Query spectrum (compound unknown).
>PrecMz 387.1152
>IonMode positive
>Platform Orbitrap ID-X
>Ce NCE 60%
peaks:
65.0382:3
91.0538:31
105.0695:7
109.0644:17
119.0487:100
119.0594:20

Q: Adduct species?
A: [M+H]+
Q: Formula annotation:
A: C23H18N2O2S
Q: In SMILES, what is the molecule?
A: Cc1ccc(C(=O)CSc2nccn(-c3cccc4ccccc34)c2=O)cc1
